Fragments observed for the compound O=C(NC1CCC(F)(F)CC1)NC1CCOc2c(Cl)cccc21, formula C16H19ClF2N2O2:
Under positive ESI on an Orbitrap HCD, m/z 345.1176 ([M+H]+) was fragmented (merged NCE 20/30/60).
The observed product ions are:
167.0260 100
139.0308 41
103.0540 36
159.0929 29
179.0993 22
132.0569 15
99.0602 14
184.0526 9
116.0870 5
131.0490 4
79.0539 3
345.1165 3
61.0394 2
56.0493 2
96.0805 2
95.0489 2
